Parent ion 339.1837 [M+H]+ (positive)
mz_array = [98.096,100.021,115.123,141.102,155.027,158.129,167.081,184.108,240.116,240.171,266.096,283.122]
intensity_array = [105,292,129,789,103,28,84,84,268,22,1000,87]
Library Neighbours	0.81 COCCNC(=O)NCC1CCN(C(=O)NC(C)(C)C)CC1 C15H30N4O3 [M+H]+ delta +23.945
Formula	C16H26N4O2S
Precursor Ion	C16H27N4O2S+
Smiles	CC(C)(C)NC(=O)N1CCC(CNC(=O)Nc2cccs2)CC1
Instrument	Orbitrap ID-X
Collision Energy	30% (normalized)
